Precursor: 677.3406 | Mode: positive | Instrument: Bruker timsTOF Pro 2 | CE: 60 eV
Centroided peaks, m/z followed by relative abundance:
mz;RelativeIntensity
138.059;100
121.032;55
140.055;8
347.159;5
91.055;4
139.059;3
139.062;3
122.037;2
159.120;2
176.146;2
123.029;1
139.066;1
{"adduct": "[2M+H]+", "neutral_mass": "338.1664", "precursor_ion": "C34H53N4O6S2+", "fragments": "138.059 C4H12NO2S+, 121.032 C4H9O2S+, 91.055 C7H7+", "diagnostic_ions": "91.055 = benzyl/tropylium", "formula": "C17H26N2O3S", "rdbe": "6", "groups": "sulfone, urea, benzene ring", "smiles": "CS(=O)(=O)CCCNC(=O)NC1CCCC1Cc1ccccc1", "name": "1-(2-benzylcyclopentyl)-3-(3-methanesulfonylpropyl)urea"}
